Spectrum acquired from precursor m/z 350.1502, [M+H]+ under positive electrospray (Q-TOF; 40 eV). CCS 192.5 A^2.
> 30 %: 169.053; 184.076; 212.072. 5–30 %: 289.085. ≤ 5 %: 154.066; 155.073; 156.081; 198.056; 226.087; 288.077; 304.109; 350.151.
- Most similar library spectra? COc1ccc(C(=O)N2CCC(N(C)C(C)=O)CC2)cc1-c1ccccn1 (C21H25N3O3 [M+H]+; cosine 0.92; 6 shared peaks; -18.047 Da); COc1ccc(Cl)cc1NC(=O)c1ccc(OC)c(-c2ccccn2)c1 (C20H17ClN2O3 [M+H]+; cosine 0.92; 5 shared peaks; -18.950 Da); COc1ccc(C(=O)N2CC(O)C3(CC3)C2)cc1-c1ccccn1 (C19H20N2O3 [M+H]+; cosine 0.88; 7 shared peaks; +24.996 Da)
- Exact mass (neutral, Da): 349.1426
- Molecular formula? C20H19N3O3
- Major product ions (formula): 304.109 C18H14N3O2+; 212.072 C13H10NO2+; 198.056 C12H8NO2+; 184.076 C12H10NO+; 169.053 C11H7NO+
- In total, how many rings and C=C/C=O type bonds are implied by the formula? 13
- Which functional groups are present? amide; methoxy; benzene ring; pyridine
- Structure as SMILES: CCOc1ncccc1NC(=O)c1ccc(OC)c(-c2ccccn2)c1
- Name: N-(2-ethoxypyridin-3-yl)-4-methoxy-3-(pyridin-2-yl)benzamide
